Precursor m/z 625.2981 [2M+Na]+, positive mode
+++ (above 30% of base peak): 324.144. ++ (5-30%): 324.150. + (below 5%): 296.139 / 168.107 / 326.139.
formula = C15H19N5O2
instrument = Bruker timsTOF Pro 2
collision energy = 20 eV
ccs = 247.0
